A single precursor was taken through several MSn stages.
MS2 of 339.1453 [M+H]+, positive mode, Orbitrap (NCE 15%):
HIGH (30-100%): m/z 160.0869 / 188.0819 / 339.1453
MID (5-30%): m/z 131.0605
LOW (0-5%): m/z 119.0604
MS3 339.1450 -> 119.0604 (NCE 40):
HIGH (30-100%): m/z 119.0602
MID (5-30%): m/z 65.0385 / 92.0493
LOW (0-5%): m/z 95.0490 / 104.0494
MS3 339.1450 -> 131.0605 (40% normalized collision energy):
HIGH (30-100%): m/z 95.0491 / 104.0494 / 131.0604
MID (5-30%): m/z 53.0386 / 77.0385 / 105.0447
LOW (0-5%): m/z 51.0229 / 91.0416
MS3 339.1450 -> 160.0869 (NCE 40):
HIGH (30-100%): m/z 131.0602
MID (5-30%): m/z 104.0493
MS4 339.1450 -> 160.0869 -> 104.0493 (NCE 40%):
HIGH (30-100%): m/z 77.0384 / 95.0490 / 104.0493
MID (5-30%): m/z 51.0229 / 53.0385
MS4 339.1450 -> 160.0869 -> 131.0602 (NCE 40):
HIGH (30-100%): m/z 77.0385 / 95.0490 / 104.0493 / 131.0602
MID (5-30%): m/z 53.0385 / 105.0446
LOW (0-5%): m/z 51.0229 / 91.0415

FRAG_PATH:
C18H19N4O3+ -(C11H12N2O3)-> C7H7N2+
C18H19N4O3+ -(C10H12N2O3)-> C8H7N2+
C18H19N4O3+ -(C9H9NO3)-> C9H10N3+ -(C2H4N2)-> C7H6N+
C18H19N4O3+ -(C9H9NO3)-> C9H10N3+ -(CH3N)-> C8H7N2+
Formula: C18H18N4O3
Smiles: COC(=O)c1ccccc1NC(=O)CNCn1cnc2ccccc21
